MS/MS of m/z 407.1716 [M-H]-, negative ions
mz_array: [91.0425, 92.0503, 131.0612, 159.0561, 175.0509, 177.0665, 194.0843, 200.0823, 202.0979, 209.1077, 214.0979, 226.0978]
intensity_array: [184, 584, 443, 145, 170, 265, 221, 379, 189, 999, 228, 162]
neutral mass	408.1798
formula	C22H24N4O4
precursor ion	C22H23N4O4-
fragments	226.0978 C13H12N3O-; 214.0979 C12H12N3O-; 202.0979 C11H12N3O-; 200.0823 C11H10N3O-; 159.0561 C9H7N2O-; 131.0612 C8H7N2-; 92.0503 C6H6N-; 91.0425 C6H5N-
class	Organoheterocyclic compounds > Pyridopyrimidines
smiles	Cc1cc(C(C)Nc2ccccc2C(=O)O)c2nc(N3CCOCC3)cc(=O)n2c1
instrument	Orbitrap ID-X
collision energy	60% (normalized)
